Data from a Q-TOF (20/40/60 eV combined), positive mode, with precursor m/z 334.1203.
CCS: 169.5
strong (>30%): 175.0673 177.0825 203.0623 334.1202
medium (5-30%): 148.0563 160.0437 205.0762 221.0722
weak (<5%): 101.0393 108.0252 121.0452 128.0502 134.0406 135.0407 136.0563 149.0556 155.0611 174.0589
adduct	[M+H]+
formula	C16H16FN3O4
groups	carboxylic acid, amide, benzene ring, morpholine, aryl fluoride
smiles	Cc1nc2cc(F)cc(C(=O)N3CCOC(C(=O)O)C3)c2nc1C
